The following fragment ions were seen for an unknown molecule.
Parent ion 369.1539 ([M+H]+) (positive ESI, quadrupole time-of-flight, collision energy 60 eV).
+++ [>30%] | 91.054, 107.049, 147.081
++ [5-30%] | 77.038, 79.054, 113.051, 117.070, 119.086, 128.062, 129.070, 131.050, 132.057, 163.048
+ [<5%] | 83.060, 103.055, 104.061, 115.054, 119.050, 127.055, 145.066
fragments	163.048 C6H6F3N2+, 147.081 C10H11O+, 119.086 C9H11+, 107.049 C7H7O+, 91.054 C7H7+
formula	C17H19F3N4O2
smiles	C(=O)(NC1CCCOc2ccccc21)NC(c1cnn(C)c1)C(F)(F)F
name	1-(2,3,4,5-tetrahydro-1-benzoxepin-5-yl)-3-[2,2,2-trifluoro-1-(1-methyl-1H-pyrazol-4-yl)ethyl]urea
